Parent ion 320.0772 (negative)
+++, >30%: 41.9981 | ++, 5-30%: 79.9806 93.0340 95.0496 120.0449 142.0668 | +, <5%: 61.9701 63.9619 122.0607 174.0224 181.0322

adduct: [M-H]-
formula: C13H17F2NO4S
fragments: 174.0224 C6H8NO3S-, 120.0449 C7H6NO-, 95.0496 C6H7O-, 93.0340 C6H5O-, 79.9806 H2NO2S-, 63.9619 O2S-, 41.9981 CNO-
smiles: Cc1cc(S(=O)(=O)NC(=O)C2CCCC(F)(F)C2)c(C)o1
instrument: Orbitrap ID-X
collision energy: NCE 60
